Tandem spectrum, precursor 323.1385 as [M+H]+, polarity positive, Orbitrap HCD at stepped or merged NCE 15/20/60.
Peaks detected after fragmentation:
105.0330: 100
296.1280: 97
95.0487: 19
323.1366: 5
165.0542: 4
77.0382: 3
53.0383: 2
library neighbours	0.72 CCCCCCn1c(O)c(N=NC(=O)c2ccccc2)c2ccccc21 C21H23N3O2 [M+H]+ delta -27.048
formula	C19H18N2O3
neutral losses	CHN (hydrogen cyanide) to 296.1280
smiles	COc1cc2c(cc1OC)C(C#N)N(C(=O)c1ccccc1)CC2
